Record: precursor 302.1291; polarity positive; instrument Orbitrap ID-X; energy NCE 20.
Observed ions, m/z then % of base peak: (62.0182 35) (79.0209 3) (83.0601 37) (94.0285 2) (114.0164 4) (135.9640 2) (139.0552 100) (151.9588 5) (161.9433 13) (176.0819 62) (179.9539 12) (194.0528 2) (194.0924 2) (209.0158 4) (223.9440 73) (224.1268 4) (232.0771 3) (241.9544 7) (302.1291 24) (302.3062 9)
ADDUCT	[M+H]+
FORMULA	C16H16FN3O2
GROUPS	methoxy; benzene ring; aryl fluoride
SMILES	CCc1noc(-c2cccn2Cc2ccc(OC)c(F)c2)n1
NAME	3-ETHYL-5-{1-[(3-FLUORO-4-METHOXYPHENYL)METHYL]-1H-PYRROL-2-YL}-1,2,4-OXADIAZOLE
